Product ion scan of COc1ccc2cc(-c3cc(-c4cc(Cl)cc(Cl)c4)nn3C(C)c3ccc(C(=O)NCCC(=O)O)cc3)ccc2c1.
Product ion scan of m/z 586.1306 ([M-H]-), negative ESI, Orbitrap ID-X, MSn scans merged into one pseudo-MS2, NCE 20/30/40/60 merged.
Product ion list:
MZ 146.0606 INT 47 (C9H8NO-)
MZ 147.9958 INT 56
MZ 252.0572 INT 46
MZ 288.0448 INT 20
MZ 324.0211 INT 140
MZ 352.0157 INT 958
MZ 353.0238 INT 35
MZ 367.0394 INT 132
MZ 500.0918 INT 516 (C28H20Cl2N3O2-)
MZ 514.1074 INT 173 (C29H22Cl2N3O2-)
MZ 554.1024 INT 69 (C31H22Cl2N3O3-)
MZ 586.1289 INT 1000 (C32H26Cl2N3O4-)
